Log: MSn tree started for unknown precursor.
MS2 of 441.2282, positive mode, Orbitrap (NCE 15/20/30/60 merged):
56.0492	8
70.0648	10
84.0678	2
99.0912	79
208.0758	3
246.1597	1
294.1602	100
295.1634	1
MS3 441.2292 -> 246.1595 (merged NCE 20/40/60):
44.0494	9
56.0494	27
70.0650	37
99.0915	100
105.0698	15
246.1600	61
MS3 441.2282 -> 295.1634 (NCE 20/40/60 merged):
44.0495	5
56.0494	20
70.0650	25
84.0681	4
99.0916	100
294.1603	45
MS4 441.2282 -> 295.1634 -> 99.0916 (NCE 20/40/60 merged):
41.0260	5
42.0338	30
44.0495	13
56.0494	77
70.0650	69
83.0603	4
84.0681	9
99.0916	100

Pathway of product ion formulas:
C27H29N4O2+ -(C13H9NO)-> C14H20N3O+
{"adduct": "[M+H]+", "formula": "C27H28N4O2", "smiles": "O=C(NCCc1ccccc1)N1CCN(Cc2nc3cc(-c4ccccc4)ccc3o2)CC1", "name": "4-[(5-phenyl-1,3-benzoxazol-2-yl)methyl]-N-(2-phenylethyl)piperazine-1-carboxamide"}
